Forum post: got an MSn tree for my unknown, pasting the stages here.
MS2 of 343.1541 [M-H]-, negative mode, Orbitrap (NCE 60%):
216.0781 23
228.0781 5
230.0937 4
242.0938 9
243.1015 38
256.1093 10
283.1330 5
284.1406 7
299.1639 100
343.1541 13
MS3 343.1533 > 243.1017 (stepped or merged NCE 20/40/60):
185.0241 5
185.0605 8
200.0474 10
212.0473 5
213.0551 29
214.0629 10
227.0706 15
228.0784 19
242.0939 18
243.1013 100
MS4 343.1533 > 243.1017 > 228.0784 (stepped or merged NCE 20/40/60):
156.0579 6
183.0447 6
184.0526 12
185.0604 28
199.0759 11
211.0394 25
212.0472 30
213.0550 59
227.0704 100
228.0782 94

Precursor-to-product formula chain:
C20H23O5- -(C5H8O2)-> C15H15O3- -(CH3)-> C14H12O3-
{"formula": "C20H24O5", "class": "Prenol lipids / Terpene lactones", "smiles": "C1(=O)OC2C(=O)c3cc(C(C)C)c(O)c(O)c3C13CCCC(C)(C)C23", "name": "Galdosol", "main_genus": "Salvia"}
